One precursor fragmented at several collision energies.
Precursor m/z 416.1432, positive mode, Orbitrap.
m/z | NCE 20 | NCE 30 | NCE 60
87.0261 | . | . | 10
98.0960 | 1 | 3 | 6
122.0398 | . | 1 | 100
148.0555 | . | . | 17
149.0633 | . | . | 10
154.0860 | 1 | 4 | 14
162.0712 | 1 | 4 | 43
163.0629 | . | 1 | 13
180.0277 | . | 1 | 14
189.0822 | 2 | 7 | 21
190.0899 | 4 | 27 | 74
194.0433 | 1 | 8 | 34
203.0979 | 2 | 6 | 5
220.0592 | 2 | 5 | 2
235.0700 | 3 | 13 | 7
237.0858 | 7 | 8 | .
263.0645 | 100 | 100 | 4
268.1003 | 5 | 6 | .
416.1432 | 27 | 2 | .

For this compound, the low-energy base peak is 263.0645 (C13H12FN2OS+) and the high-energy base peak is 122.0398 (C7H5FN+).
- State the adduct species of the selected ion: [M+H]+
- What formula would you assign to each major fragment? 263.0645 C13H12FN2OS+; 235.0700 C12H12FN2S+; 189.0822 C11H10FN2+; 163.0629 C9H9NO2+; 162.0712 C10H9FN+; 154.0860 C8H12NO2+; 148.0555 C9H7FN+; 122.0398 C7H5FN+
- Give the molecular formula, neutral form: C21H22FN3O3S
- Deduced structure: COc1ccc(NC(=O)CSC2=NC(C)(C)N=C2c2cccc(F)c2)cc1OC
